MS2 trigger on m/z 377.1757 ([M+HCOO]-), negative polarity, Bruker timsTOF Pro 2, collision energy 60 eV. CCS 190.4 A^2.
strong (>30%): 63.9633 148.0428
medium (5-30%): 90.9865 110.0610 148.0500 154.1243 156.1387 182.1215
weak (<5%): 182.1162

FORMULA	C15H28N2O4S
PRECURSOR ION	C16H29N2O6S-
FRAGMENTS	154.1243 C9H16NO-; 148.0428 C5H10NO2S-; 110.0610 C6H8NO-; 90.9865 C2H3O2S-; 63.9633 O2S-
SMILES	CC(CO)(NC(=O)NCC1CCS(=O)(=O)C1)C1CCCCC1
